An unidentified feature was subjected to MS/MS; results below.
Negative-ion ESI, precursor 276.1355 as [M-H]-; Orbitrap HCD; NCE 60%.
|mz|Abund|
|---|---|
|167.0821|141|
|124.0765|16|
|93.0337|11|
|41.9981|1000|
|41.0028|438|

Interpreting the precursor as [M-H]- gives M = 276.1355 + 1.0073, i.e. 277.1428 Da.
5 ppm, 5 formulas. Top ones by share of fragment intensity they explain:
C14H19N3O3 +0.5 ppm, 100%
C9H20ClN7O +3.6 ppm, 100%
C11H20FN3O4 -3.6 ppm, 100%
C8H20N7O2P +4.2 ppm, 100%
Tie-break: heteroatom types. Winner C14H19N3O3 (+0.5 ppm, RDBE 7); runner-up C9H20ClN7O needs more element kinds.
Product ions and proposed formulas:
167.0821 C8H11N2O2-, loss of C6H7NO
41.9981 CNO-, loss of C13H18N2O2; cyanate
41.0028 C2HO-, loss of C12H17N3O2
Proposed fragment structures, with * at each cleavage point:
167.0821 *C(=O)NC1(C(N)=O)CCCCC1
Our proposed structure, NC(=O)C1(NC(=O)c2cc(C3CC3)no2)CCCCC1, matches the formula C14H19N3O3.
